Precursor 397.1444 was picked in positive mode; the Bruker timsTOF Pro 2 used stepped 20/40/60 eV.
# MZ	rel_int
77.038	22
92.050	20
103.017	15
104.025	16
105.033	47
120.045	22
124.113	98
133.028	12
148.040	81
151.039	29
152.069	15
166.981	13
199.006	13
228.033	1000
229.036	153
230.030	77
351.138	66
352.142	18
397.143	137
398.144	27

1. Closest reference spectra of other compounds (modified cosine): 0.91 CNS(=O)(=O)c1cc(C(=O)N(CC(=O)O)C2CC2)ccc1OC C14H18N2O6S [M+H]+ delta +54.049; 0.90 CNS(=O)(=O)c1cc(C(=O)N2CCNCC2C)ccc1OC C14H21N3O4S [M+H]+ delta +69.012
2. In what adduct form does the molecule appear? [M+H]+
3. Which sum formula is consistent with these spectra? C18H24N2O6S
4. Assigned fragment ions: 351.138 C17H23N2O4S+; 228.033 C9H10NO4S+; 148.040 C8H6NO2+; 124.113 C8H14N+; 105.033 C7H5O+
5. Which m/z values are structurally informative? 105.033 = benzoyl, 77.038 = phenyl
6. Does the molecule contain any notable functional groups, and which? carboxylic acid; amide; methoxy; sulfonamide; benzene ring; pyrrolidine
7. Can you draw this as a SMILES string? CNS(=O)(=O)c1cc(C(=O)N2C(C(=O)O)CC3CCCCC32)ccc1OC
